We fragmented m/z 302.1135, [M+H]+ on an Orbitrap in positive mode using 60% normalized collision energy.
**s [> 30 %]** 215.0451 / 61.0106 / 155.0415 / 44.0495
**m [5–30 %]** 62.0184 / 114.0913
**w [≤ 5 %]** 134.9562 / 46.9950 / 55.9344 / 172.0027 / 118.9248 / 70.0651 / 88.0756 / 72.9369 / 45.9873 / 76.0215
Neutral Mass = 301.1060
Neutral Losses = C4H9NO (morpholine) to 215.0451
Formula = C13H17F2N3OS
Rdbe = 6
Smiles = Fc1cc(F)cc(NC(=S)NCCN2CCOCC2)c1
